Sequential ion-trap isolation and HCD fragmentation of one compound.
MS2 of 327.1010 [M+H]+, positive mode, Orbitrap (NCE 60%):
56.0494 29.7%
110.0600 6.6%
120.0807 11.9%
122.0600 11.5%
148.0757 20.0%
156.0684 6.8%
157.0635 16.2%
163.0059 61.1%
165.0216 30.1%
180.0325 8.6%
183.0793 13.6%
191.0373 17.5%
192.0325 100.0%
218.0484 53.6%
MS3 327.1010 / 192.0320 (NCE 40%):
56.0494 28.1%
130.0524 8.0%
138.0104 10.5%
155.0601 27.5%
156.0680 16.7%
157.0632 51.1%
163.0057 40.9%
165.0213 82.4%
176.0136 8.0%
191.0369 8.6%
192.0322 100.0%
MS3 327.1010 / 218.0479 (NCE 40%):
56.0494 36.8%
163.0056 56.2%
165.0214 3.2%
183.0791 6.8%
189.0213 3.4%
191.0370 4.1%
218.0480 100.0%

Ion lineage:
C17H16ClN4O+, minus C8H9NO gives C9H7ClN3+
C17H16ClN4O+, minus C6H7NO gives C11H9ClN3+
Formula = C17H15ClN4O
Name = 6-chloro-4-{3-[(2-methylpyridin-4-yl)oxy]azetidin-1-yl}quinazoline
Smiles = Cc1cc(OC2CN(c3ncnc4ccc(Cl)cc34)C2)ccn1
